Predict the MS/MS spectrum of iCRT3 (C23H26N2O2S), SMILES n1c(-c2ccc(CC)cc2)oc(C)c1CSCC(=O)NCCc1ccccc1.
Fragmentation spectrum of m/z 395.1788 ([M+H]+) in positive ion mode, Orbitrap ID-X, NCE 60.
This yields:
200.107:61[C13H14NO+] 132.081:100[C9H10N+] 69.033:2[C4H5O+] 43.018:5[C2H3O+]
